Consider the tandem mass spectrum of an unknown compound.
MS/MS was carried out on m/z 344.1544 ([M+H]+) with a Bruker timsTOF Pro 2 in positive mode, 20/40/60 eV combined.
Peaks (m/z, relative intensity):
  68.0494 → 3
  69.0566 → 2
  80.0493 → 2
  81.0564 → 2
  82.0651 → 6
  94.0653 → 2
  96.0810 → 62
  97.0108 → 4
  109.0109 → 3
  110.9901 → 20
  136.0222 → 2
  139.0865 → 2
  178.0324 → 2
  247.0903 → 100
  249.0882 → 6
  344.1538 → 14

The [M+H]+ assignment implies a neutral mass of 344.1544 - 1.0073 = 343.1471 Da.
Accurate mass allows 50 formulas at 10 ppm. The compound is C17H21N5OS (+1.3 ppm, 10 rings plus double bonds).
Proposed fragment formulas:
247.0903 C13H15N2OS+, loss of C4H7N3
96.0810 C6H10N+, loss of C11H12N4OS
82.0651 C5H8N+, loss of C12H14N4OS
Substructures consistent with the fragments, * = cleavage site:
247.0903 *CC1CCCN1Cc1cc(-c2cccs2)on1
96.0810 *CC1CCCN1C*
Match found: C17H21N5OS / Cc1nc(C)n(CC2CCCN2Cc2cc(-c3cccs3)on2)n1
